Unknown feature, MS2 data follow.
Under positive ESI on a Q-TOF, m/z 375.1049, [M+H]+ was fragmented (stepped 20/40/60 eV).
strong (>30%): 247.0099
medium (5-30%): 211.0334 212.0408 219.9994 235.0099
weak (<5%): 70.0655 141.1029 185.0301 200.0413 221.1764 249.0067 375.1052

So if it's [M+H]+, the molecule itself is 375.1049 - 1.0073 = 374.0976 Da.
Of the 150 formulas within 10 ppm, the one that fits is C18H19ClN4OS (+2.2 ppm, RDBE 11).
Peak-by-peak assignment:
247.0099 C12H8ClN2S+, loss of C6H12N2O
235.0099 C11H8ClN2S+, loss of C7H12N2O
212.0408 C12H8N2S+, loss of C6H12ClN2O
211.0334 C12H7N2S+, loss of C6H13ClN2O
141.1029 C7H13N2O+, loss of C11H7ClN2S
The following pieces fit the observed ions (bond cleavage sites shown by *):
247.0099 *Cc1c(-c2ccc(Cl)cc2)nc2sccn12
235.0099 *c1c(-c2ccc(Cl)cc2)nc2sccn12
212.0408 *Cc1c(-c2ccc(*)cc2)nc2sccn12
211.0334 *Cc1c(-c2ccc(*)cc2)nc2sccn12
Answer: C18H19ClN4OS, CNC(=O)C1CCCN1Cc1c(-c2ccc(Cl)cc2)nc2sccn12
